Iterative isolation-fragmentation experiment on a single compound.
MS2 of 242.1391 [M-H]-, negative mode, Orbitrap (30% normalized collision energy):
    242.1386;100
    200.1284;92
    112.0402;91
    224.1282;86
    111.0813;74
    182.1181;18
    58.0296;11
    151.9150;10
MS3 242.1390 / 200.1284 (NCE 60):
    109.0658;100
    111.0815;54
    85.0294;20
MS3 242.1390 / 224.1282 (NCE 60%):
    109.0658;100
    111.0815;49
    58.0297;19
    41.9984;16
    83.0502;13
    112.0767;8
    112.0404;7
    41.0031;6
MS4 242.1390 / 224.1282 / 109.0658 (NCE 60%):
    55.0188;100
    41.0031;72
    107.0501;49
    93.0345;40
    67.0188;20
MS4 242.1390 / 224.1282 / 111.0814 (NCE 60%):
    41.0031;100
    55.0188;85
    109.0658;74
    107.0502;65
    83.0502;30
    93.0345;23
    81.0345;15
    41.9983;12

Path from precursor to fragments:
C12H20NO4-, minus C2H2O gives C10H18NO3-
C12H20NO4-, minus H2O gives C12H18NO3-, minus C5H9NO2 gives C7H9O-
C12H20NO4-, minus H2O gives C12H18NO3-, minus C5H7NO2 gives C7H11O-
1. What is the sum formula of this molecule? C12H21NO4
2. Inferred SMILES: CC(=O)NC(C)C(=O)CCCCC(C)C(=O)O
